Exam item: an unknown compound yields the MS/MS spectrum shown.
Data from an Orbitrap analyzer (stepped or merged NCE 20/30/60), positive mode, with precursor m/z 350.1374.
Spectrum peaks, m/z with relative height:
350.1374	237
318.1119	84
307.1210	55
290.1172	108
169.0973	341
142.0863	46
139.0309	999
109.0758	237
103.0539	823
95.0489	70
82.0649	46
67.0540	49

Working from [M+H]+: M = 350.1374 - 1.0073 = 349.1301 Da.
Mass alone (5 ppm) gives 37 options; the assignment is C16H20ClN5O2, error -1.2 ppm, RDBE 9.
With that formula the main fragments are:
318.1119 C15H17ClN5O+, loss of methanol (CH4O)
290.1172 C14H17ClN5+, loss of C2H4O2
142.0863 C7H12NO2+, loss of C9H9ClN4
139.0309 C8H8Cl+, loss of C8H13N5O2
103.0539 C8H7+, loss of C8H14ClN5O2
95.0489 C6H7O+, loss of C10H14ClN5O
82.0649 C5H8N+, loss of C11H13ClN4O2
67.0540 C5H7+, loss of C11H14ClN5O2
Correct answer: COC(=O)C1CCN(c2nnnn2CCc2ccc(Cl)cc2)CC1 with formula C16H20ClN5O2
